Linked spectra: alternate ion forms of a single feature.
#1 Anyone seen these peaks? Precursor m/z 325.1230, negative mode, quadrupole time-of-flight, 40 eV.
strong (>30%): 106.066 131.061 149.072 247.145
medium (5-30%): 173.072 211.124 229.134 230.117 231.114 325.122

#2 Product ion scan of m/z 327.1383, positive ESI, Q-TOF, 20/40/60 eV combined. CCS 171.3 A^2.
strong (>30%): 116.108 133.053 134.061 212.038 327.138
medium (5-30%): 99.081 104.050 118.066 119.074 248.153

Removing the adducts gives 326.1303 from 325.1230 as [M-H]-, 326.1310 from 327.1383 as [M+H]+.
Q: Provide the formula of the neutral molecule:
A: C15H22N2O4S
Q: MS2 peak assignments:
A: from the [M-H]- precursor, 247.145 C14H19N2O2-, 173.072 C10H9N2O-, 149.072 C8H9N2O-, 131.061 C8H7N2-, 106.066 C7H8N-
Q: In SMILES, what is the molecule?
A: Cc1ccc(NS(C)(=O)=O)c(C(=O)NC(C)C2CCCO2)c1
